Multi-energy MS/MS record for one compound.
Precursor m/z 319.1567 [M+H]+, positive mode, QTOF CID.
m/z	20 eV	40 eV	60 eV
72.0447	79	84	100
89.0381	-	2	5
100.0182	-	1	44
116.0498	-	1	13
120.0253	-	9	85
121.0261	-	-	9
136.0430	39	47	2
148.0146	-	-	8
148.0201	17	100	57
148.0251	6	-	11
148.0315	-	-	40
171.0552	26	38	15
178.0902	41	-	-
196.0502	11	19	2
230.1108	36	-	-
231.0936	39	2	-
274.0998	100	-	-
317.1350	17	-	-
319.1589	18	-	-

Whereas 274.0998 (C14H13FN3O2+) is the most intense fragment under gentle conditions, 72.0447 (C3H6NO+) prevails under harsh ones.
Fragments	274.0998 C14H13FN3O2+; 231.0936 C13H12FN2O+; 230.1108 C13H13FN3+; 196.0502 C11H6N3O+; 178.0902 C10H11FN2+; 171.0552 C10H7N2O+; 148.0201 C8H3FNO+; 136.0430 C7H5FN2+
Formula	C16H19FN4O2
Smiles	CN(C)C(=O)NC1CCN(C(=O)c2ccc(F)c(C#N)c2)CC1
